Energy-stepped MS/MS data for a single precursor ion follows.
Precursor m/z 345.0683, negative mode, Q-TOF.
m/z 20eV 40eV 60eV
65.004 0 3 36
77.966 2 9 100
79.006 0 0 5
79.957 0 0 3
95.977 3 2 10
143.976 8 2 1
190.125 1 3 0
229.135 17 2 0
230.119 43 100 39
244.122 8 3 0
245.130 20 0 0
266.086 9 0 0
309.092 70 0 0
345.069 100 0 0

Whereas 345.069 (C14H18ClN2O4S-) is the most intense fragment under gentle conditions, 77.966 (NO2S-) prevails under harsh ones.
- Adduct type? [M-H]-
- Elemental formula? C14H19ClN2O4S
- Write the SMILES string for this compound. CC(NC(=O)c1cc(S(N)(=O)=O)c(Cl)o1)C1CC2CCC1C2
- Can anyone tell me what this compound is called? N-(1-{bicyclo[2.2.1]heptan-2-yl}ethyl)-5-chloro-4-sulfamoylfuran-2-carboxamide
